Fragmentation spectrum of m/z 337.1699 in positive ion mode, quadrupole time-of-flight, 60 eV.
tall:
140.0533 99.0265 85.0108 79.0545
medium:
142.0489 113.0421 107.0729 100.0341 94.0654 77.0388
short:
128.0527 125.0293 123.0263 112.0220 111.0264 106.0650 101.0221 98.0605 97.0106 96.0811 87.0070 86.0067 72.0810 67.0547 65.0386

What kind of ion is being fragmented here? [M+H]+. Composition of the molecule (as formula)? C16H24N4O2S. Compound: 1-[(1-cyclopropyl-5-oxopyrrolidin-3-yl)methyl]-3-{[4-(propan-2-yl)-1,3-thiazol-2-yl]methyl}urea. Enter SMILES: CC(C)c1csc(CNC(=O)NCC2CC(=O)N(C3CC3)C2)n1.
